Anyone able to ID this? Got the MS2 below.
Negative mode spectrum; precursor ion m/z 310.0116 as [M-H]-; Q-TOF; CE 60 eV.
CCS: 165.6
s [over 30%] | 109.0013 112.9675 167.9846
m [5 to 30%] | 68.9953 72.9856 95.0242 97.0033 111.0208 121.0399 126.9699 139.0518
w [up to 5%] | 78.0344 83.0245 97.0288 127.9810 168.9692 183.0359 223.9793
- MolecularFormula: C9H8F3N3O4S
- Write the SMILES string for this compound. FC(F)(F)c1nnc(NC(=O)C2CCC(C(=O)O)O2)s1
- Putative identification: (2R,5S)-5-{[5-(trifluoromethyl)-1,3,4-thiadiazol-2-yl]carbamoyl}oxolane-2-carboxylic acid
